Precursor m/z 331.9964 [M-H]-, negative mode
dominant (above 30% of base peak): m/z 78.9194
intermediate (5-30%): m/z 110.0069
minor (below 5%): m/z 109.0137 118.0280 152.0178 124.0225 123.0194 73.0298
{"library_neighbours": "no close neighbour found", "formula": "C12H16BrNO3S", "fragments": "109.0137 C6H5S-, 78.9194 Br-", "smiles": "CC(NC(=O)CCc1cc(Br)cs1)C(C)C(=O)O", "instrument": "Bruker timsTOF Pro 2", "collision_energy": "60 eV", "ccs": "173.7"}
